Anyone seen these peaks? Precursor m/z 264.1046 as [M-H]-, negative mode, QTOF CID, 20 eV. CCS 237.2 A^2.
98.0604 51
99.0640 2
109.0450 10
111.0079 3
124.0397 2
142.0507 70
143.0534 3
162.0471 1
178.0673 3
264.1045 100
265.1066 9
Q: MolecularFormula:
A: C14H16FNO3
Q: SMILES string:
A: CN(CCc1ccc(F)cc1)C(=O)C1CC1C(=O)O
